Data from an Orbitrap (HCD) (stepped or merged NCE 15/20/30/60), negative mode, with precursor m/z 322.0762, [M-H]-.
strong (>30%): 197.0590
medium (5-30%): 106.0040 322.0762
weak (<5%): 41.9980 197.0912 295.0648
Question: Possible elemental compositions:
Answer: C15H15ClFN3O2 (-0.6 ppm), C12H19Cl2F4N (+1.3 ppm), C16H13N5OS (-1.9 ppm), C10H12F3N5O4 (-2.0 ppm), C18H14ClN3O (+2.9 ppm); 29 CHNOPSFCl formulas within 5 ppm
Question: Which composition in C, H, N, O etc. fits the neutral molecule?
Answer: C18H14ClN3O
Question: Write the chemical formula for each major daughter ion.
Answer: 295.0648 C17H12ClN2O-; 197.0590 C11H7N3O-
Question: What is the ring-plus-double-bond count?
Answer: 13
Question: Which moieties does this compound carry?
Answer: nitrile; benzene ring; aryl chloride
Question: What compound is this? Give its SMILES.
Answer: Cc1cccc(-c2nc(C#N)c(NCc3ccccc3Cl)o2)c1
